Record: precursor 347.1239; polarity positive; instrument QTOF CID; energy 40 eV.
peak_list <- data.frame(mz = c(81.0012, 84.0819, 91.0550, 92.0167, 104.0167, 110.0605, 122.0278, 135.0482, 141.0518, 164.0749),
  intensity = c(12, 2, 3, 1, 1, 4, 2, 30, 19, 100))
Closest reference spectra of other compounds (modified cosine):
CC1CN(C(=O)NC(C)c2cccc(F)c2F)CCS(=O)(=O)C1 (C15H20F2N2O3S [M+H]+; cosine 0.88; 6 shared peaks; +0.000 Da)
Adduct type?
[M+H]+
Which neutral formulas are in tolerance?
C15H20F2N2O3S (+1.0 ppm), C18H22N2OS2 (-2.1 ppm), C20H17F3O2 (-4.2 ppm), C16H27O2PS2 (-6.9 ppm); 88 CHNOPSFCl formulas within 10 ppm
Identify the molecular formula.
C15H20F2N2O3S
Candidate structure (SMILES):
CC1CN(C(=O)NCc2ccc(C(F)F)cc2)CCS(=O)(=O)C1
